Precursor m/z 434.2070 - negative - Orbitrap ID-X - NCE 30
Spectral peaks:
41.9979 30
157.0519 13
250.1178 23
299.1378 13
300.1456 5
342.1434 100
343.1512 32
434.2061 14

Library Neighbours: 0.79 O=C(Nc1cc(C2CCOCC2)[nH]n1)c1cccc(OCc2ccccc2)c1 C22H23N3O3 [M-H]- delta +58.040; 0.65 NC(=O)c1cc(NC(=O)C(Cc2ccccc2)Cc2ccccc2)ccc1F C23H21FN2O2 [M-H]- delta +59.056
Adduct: [M-H]-
Neutral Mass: 435.2158
Candidate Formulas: C19H30N7O3P (-1.1 ppm), C15H27F2N9O4 (-2.6 ppm), C25H29N3O4 (-3.5 ppm); 55 CHNOPSFCl formulas within 5 ppm
Formula: C25H29N3O4
Precursor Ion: C25H28N3O4-
Smiles: CC(C)OCCCN1CC2=C(C1=O)C(c1ccc(OCc3ccccc3)cc1)NC(=O)N2
